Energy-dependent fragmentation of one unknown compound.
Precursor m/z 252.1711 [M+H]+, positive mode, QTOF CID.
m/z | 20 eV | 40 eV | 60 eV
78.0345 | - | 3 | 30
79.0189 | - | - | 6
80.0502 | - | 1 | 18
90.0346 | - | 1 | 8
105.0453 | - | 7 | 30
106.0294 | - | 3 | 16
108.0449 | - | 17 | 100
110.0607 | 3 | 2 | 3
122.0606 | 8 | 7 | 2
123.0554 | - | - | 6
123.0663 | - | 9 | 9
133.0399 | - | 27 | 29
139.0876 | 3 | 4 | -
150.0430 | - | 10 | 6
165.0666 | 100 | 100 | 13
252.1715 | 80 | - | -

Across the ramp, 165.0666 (C8H9N2O2+) is the base peak at the low end and 108.0449 (C6H6NO+) at the high end.
1. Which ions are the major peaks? 165.0666 C8H9N2O2+; 150.0430 C7H6N2O2+; 133.0399 C7H5N2O+; 108.0449 C6H6NO+; 106.0294 C6H4NO+; 105.0453 C6H5N2+; 80.0502 C5H6N+; 78.0345 C5H4N+
2. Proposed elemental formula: C13H21N3O2
3. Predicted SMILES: CCC(CC)NC(=O)NCc1ccc(OC)nc1
